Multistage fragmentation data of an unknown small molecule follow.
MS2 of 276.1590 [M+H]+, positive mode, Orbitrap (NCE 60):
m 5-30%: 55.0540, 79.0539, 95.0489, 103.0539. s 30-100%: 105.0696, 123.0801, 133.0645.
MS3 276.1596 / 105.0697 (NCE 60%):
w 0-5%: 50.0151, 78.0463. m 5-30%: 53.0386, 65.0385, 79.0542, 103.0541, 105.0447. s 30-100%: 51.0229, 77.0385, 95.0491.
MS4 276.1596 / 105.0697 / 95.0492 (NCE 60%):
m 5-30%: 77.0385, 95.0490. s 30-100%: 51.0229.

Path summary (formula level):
C16H22NO3+, minus C8H13NO3 gives C8H9+
Q: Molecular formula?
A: C16H21NO3
Q: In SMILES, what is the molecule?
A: Cc1ccc(C(=O)N(CCC(=O)O)CC2CC2)cc1C
